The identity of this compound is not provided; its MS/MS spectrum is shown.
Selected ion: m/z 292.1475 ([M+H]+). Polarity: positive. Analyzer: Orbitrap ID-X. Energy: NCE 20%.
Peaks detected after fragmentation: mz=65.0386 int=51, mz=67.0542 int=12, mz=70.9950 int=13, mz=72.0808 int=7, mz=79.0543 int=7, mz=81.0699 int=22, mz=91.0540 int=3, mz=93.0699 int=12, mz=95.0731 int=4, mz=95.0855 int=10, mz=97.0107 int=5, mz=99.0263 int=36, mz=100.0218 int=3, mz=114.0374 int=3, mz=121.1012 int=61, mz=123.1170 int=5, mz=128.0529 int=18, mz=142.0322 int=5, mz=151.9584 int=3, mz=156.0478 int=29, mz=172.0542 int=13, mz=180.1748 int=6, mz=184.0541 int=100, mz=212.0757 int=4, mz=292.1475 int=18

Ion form [M+H]+; neutral M computed as 292.1475 - 1.0073 = 291.1402.
Mass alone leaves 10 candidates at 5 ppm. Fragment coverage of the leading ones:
C14H23ClFNO2 +0.3 ppm, 69%
C15H21N3OS -1.1 ppm, 98%
C8H18FN9S +4.2 ppm, 62%
C12H22FN3O2S -5.0 ppm, 98%
Fragment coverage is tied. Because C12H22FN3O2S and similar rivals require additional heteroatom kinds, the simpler C15H21N3OS is chosen (-1.1 ppm; RDBE 7).
Key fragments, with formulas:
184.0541 C7H10N3OS+, loss of C8H12
121.1012 C9H13+, loss of C6H9N3OS
95.0855 C7H11+, loss of C8H11N3OS
93.0699 C7H9+, loss of C8H13N3OS
81.0699 C6H9+, loss of C9H13N3OS
67.0542 C5H7+, loss of C10H15N3OS
65.0386 C5H5+, loss of C10H17N3OS
We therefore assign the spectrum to C12CCC(C1)C(CCN(C(=O)c1csnn1)C1CC1)C2, a compound of formula C15H21N3OS.
